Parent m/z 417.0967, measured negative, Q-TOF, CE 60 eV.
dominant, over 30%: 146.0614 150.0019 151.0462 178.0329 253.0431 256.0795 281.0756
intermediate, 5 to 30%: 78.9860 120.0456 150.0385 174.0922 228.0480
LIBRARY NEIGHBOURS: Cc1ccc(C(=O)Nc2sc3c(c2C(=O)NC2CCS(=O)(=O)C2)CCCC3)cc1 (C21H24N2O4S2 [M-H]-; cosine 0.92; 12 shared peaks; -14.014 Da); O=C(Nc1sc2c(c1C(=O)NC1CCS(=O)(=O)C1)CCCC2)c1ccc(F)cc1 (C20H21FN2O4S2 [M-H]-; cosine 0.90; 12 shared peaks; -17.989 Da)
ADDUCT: [M-H]-
FORMULA: C20H22N2O4S2
GROUPS: amide, sulfone, benzene ring, thiophene
SMILES: O=C(Nc1sc2c(c1C(=O)NC1CCS(=O)(=O)C1)CCCC2)c1ccccc1
